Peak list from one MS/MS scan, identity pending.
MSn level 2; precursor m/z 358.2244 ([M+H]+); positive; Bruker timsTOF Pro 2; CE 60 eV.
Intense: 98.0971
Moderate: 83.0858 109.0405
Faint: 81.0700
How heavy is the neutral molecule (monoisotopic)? 357.2165
State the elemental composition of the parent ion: C19H28N5O2+
Product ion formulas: 109.0405 C5H5N2O+; 98.0971 C6H12N+; 83.0858 C6H11+; 81.0700 C6H9+
Fragment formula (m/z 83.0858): C6H11+
Which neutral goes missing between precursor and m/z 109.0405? C14H23N3O
Which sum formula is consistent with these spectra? C19H27N5O2
rdbe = 9
Functional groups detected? amide, pyrazole
Compound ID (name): 1-cyclohexanecarbonyl-2-[5-(1-methyl-1H-pyrazol-4-yl)-1,2,4-oxadiazol-3-yl]azepane
Please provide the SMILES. C1CCCC(C(=O)N2CCCCCC2c2noc(-c3cnn(C)c3)n2)C1
